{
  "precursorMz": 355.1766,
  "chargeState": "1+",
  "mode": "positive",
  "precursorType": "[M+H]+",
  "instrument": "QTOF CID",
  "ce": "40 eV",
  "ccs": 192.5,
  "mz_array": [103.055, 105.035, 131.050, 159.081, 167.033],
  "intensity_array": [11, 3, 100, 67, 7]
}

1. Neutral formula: C19H22N4O3
2. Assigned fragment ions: 159.081 C11H11O+; 131.050 C9H7O+; 105.035 C7H5O+; 103.055 C8H7+
3. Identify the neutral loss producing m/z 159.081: C8H12N4O2
4. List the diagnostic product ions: 105.035 = benzoyl
5. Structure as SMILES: O=C(O)c1cn(C2CCN(C(=O)c3ccc(C4CCC4)cc3)CC2)nn1
6. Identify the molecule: 1-[1-(4-cyclobutylbenzoyl)piperidin-4-yl]-1H-1,2,3-triazole-4-carboxylic acid
